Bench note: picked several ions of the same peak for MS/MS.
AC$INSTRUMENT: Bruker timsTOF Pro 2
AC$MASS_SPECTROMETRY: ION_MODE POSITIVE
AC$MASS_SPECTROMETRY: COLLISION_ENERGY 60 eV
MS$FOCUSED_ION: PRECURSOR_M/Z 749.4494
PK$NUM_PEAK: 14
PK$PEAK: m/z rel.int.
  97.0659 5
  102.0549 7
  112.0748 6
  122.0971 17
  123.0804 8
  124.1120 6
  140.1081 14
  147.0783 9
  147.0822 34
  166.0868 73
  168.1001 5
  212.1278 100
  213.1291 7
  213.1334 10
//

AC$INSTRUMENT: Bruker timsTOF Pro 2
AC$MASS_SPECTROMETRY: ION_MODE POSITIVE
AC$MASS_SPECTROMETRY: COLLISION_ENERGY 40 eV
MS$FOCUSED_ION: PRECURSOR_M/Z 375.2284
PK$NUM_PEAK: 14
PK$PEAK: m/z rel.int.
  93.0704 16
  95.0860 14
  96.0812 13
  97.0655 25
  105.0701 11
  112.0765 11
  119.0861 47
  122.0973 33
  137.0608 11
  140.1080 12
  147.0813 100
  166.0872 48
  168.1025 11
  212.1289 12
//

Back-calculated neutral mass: 374.2211 from 749.4494 as [2M+H]+, 374.2211 from 375.2284 as [M+H]+.
Provide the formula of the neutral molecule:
C21H30N2O4
Which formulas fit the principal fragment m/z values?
from the [2M+H]+ precursor, 166.0868 C9H12NO2+, 147.0822 C10H11O+, 140.1081 C8H14NO+, 123.0804 C8H11O+, 122.0971 C8H12N+
Structure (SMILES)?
CCOC1CC(O)C12CCN(C(=O)NC1COc3c1ccc(C)c3C)CC2
